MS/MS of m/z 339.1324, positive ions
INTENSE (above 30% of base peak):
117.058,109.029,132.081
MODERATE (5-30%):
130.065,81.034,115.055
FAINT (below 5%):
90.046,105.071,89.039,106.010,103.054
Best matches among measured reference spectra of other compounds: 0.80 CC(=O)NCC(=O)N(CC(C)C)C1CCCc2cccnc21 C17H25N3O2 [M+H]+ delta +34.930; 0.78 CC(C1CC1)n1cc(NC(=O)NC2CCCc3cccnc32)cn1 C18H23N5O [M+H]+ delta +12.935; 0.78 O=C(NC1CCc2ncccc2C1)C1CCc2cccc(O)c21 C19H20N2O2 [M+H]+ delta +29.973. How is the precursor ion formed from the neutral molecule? [M+H]+. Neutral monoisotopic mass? 338.1242. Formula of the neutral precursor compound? C17H17F3N2O2. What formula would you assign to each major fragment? 132.081 C9H10N+; 130.065 C9H8N+; 117.058 C8H7N+; 109.029 C6H5O2+; 81.034 C5H5O+. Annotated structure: Cc1cc(C(=O)N(CC(F)(F)F)C2CCCc3cccnc32)co1. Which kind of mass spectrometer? Bruker timsTOF Pro 2. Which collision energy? 60 eV. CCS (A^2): 169.3.
